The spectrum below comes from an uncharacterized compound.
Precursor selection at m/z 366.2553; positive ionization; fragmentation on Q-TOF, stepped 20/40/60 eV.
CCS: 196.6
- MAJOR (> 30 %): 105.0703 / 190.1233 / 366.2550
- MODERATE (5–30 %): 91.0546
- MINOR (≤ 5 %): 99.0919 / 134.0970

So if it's [M+H]+, the molecule itself is 366.2553 - 1.0073 = 365.2480 Da.
Formula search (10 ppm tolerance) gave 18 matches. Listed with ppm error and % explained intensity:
C20H32FN3O2 +0.5 ppm, 100%
C21H36NO2P -0.9 ppm, 98%
C23H31N3O +3.6 ppm, 100%
C20H35N3OS -5.6 ppm, 100%
Result: C23H31N3O (+3.6 ppm, RDBE 10). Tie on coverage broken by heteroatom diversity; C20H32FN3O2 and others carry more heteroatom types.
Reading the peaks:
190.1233 C12H16NO+, loss of C11H16N2
134.0970 C9H12N+, loss of C14H20N2O
105.0703 C8H9+, loss of C15H23N3O
99.0919 C5H11N2+, loss of C18H21NO
91.0546 C7H7+, loss of C16H25N3O; benzyl/tropylium
Likely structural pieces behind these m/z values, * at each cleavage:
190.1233 *CCCNC(=O)Cc1ccccc1C
105.0703 *Cc1ccccc1C
Formula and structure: C23H31N3O; Cc1ccccc1CC(=O)NCCCN1CCN(Cc2ccccc2)CC1
